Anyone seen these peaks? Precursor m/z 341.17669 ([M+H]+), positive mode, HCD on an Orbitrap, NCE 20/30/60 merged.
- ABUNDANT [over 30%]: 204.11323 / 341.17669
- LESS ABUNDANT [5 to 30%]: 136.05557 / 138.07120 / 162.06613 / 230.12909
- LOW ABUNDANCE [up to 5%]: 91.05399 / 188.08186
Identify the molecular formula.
C19H21FN4O
Structure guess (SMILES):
CC1CC(=O)c2cnc(N3CCN(c4ccc(F)cc4)CC3)nc2C1
